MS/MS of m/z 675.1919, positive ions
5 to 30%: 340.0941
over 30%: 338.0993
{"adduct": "[2M+H]+", "formula": "C12H17F2N3O4S", "instrument": "Bruker timsTOF Pro 2", "collision_energy": "20 eV", "ccs": "233.3"}
